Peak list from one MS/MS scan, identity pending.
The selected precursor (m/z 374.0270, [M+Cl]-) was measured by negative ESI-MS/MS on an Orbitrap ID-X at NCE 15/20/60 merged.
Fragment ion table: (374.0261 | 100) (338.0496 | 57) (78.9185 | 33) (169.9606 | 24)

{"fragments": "338.0496 C14H17BrN3O2-, 169.9606 C6H5BrN-, 78.9185 Br-", "neutral_losses": "ClH (hydrogen chloride) to 338.0496", "formula": "C14H18BrN3O2", "rdbe": "7", "smiles": "NC(=O)C1CCN(CC(=O)Nc2ccc(Br)cc2)CC1"}
